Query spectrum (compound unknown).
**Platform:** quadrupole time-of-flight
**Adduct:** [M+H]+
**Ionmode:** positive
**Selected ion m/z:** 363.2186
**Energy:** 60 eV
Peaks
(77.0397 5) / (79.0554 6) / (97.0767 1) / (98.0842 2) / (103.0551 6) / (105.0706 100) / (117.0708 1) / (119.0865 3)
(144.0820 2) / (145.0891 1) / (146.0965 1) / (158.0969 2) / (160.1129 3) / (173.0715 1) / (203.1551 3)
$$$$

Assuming [M+H]+, what neutral mass results? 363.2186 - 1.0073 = 362.2113 Da.
Note: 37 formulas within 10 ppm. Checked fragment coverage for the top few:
C19H27FN4O2 -1.3 ppm, 100%
C22H26N4O +1.8 ppm, 100%
C20H31N2O2P -2.7 ppm, 100%
C15H23FN10 +6.1 ppm, 100%
Coverage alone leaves C22H26N4O and C15H23FN10 tied. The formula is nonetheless C22H26N4O (+1.8 ppm, RDBE 12).
Key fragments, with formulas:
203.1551 C13H19N2+, loss of C9H8N2O
160.1129 C11H14N+, loss of C11H13N3O
105.0706 C8H9+, loss of C14H18N4O
103.0551 C8H7+, loss of C14H20N4O
79.0554 C6H7+, loss of C16H20N4O
77.0397 C6H5+, loss of C16H22N4O; phenyl
Cleaved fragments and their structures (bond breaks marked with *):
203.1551 *CN1CCN(Cc2ccccc2C)CC1
105.0706 *Cc1ccccc1C
103.0551 *Cc1ccccc1C
79.0554 *c1ccccc1*
Hence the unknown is Cc1ccccc1CN1CCN(CCc2nc3ccccc3c(=O)[nH]2)CC1, corresponding to C22H26N4O.
